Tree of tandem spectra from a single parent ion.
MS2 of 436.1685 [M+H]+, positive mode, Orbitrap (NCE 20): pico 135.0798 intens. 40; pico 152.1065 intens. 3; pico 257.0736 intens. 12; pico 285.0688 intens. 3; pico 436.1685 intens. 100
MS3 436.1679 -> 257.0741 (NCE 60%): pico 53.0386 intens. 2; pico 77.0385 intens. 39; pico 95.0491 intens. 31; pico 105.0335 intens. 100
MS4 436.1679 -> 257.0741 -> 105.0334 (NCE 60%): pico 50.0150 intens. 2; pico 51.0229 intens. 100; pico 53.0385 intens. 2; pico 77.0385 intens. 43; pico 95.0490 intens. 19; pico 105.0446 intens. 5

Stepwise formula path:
C24H26N3O3S+ -(C10H13NO2)-> C14H13N2OS+ -(C7H8N2S)-> C7H5O+
formula: C24H25N3O3S
smiles: COc1ccccc1CCNC(=O)C1CCCc2sc(NC(=O)c3ccccc3)nc21
